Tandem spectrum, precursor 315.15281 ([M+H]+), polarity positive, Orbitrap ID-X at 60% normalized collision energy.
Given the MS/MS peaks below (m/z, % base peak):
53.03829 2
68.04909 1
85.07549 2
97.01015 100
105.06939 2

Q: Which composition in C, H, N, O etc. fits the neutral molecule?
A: C18H22N2OS
Q: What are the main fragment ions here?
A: 97.01015 C5H5S+
Q: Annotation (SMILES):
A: C1C(NC(=O)Cc2cccc(C)c2)CCN1Cc1ccsc1
